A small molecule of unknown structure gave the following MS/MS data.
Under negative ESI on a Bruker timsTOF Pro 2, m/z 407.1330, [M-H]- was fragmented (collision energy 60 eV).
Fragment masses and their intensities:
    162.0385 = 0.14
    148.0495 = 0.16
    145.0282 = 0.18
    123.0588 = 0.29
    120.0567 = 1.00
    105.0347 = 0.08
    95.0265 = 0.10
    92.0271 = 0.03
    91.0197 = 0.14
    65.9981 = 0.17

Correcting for [M-H]-, the parent compound comes out at 407.1330 + 1.0073 = 408.1403 Da.
Accurate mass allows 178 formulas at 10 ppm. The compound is C19H19F3N4O3 (-1.6 ppm, 11 rings plus double bonds).
Peak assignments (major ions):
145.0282 C7H4F3-, loss of C12H14N4O3
120.0567 C6H6N3-, loss of C13H12F3NO3
Explained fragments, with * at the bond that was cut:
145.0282 *c1ccccc1C(F)(F)F
In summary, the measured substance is N1(Cc2ccccc2C(F)(F)F)CC(NC(=O)c2ccc(=O)n(CC)n2)CC1=O, of composition C19H19F3N4O3.
